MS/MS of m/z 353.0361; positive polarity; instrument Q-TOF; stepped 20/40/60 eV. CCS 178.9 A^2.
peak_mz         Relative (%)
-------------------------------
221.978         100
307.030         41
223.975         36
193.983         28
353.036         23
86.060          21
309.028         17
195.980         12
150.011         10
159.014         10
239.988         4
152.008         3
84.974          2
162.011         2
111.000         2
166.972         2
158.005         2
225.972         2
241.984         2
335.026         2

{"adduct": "[M+H]+", "formula": "C15H13ClN2O4S", "smiles": "O=C(O)C1COCCN1C(=O)c1csc(-c2cccc(Cl)c2)n1", "name": "4-[2-(3-chlorophenyl)-1,3-thiazole-4-carbonyl]morpholine-3-carboxylic acid"}
